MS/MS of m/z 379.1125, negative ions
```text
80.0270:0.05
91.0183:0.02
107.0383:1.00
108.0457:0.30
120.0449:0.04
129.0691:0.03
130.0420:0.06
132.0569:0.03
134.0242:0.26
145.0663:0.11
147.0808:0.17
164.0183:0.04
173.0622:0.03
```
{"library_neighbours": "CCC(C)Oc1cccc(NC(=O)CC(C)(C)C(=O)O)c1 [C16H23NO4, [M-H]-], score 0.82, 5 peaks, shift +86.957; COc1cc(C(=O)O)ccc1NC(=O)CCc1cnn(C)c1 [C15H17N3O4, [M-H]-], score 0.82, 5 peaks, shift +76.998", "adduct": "[M-H]-", "formula": "C21H20N2O3S", "groups": "amide; benzene ring; thiazole", "smiles": "c1ccc2c(c1)OCCC2CC(=O)Nc1cccc(OCc2cscn2)c1", "instrument": "Bruker timsTOF Pro 2", "collision_energy": "60 eV", "ccs": "196.5"}
